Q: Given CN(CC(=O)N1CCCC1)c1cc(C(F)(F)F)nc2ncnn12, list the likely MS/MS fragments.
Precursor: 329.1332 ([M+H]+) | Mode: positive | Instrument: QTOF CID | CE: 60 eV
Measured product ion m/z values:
70.066; 7%
84.082; 100%
134.022; 8%
135.067; 8%
142.022; 8%
156.038; 5%
161.020; 5%
162.027; 7%
163.035; 4%
169.033; 7%
176.044; 48%
183.049; 4%
187.024; 5%
188.031; 7%
189.039; 32%
203.055; 44%
216.050; 52%
218.067; 4%
230.066; 15%
258.061; 4%
